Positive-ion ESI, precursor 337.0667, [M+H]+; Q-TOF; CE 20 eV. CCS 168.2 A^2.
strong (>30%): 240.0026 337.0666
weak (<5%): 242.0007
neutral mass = 336.0586
formula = C14H17BrN4O
smiles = CCn1ncnc1CN1CCOc2ccc(Br)cc2C1
